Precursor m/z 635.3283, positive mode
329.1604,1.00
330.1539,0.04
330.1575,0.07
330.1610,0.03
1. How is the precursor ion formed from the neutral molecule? [2M+Na]+
2. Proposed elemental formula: C15H22N4O3
3. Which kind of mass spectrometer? Bruker timsTOF Pro 2
4. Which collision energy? 20 eV
5. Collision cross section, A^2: 245.0
